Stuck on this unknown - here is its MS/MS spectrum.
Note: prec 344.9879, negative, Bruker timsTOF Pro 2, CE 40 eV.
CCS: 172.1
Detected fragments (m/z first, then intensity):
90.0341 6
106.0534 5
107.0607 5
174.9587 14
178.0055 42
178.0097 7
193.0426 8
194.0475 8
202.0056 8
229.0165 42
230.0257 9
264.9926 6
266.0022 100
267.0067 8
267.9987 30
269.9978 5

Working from [M-H]-: M = 344.9879 + 1.0073 = 345.9952 Da.
Within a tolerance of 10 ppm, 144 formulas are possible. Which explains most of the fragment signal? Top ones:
C9H13ClFN2O5PS -1.0 ppm, 100%
C10H6ClF2N6O2P +1.5 ppm, 98%
C13H12Cl2N2O3S +1.8 ppm, 100%
C12H12ClN2O4PS +2.3 ppm, 100%
Parsimony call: C13H12Cl2N2O3S (+1.8 ppm, RDBE 8) beats C12H12ClN2O4PS, which covers the fragments equally but needs more heteroatom kinds.
Explaining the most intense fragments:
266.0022 C12H9ClNO2S-, loss of CH2ClNO
178.0097 C6H9ClNOS-, loss of C7H2ClNO2
107.0607 C6H7N2-, loss of C7H4Cl2O3S
106.0534 C6H6N2-, loss of C7H5Cl2O3S
90.0341 C6H4N-, loss of C7H7Cl2NO3S
Portions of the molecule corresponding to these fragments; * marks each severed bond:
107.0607 *Nc1ncccc1C
106.0534 *Nc1ncccc1C
90.0341 *c1ncccc1C
Our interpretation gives 3,4-dichloro-2-methoxy-N-(3-methylpyridin-2-yl)benzene-1-sulfonamide (C13H12Cl2N2O3S): COc1c(S(=O)(=O)Nc2ncccc2C)ccc(Cl)c1Cl
